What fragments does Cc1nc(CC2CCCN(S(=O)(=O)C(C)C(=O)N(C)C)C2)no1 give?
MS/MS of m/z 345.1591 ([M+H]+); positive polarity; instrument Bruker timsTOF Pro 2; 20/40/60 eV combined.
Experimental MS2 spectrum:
above 30% of base peak at m/z 164.0383 [C5H10NO3S+], 182.1294 [C9H16N3O+].
5-30% at m/z 72.0817 [C4H10N+], 100.0765 [C5H10NO+], 123.0924 [C7H11N2+], 345.1605 [C14H25N4O4S+].
below 5% at m/z 72.0455 [C3H6NO+], 140.1178 [C7H14N3+].
